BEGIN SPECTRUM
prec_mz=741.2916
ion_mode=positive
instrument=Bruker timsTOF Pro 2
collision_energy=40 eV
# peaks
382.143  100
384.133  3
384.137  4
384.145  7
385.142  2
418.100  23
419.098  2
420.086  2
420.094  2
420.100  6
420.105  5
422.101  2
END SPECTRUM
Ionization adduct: [2M+Na]+
Neutral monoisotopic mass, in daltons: 359.1515
Which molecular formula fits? C15H25N3O5S
